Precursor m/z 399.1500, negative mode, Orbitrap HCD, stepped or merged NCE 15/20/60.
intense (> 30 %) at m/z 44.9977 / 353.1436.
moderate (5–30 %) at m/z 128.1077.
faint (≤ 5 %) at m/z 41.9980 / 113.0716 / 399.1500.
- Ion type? [M+HCOO]-
- Molecular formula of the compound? C18H24ClFN2O2
- Exercise: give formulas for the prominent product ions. 353.1436 C18H23ClFN2O2-, 128.1077 C7H14NO-, 113.0716 C5H9N2O-
- Proper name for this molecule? 3-[3-(3-chloro-4-fluorophenyl)cyclobutyl]-1-[(1-hydroxycyclopentyl)methyl]-1-methylurea
- 2D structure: CN(CC1(O)CCCC1)C(=O)NC1CC(c2ccc(F)c(Cl)c2)C1
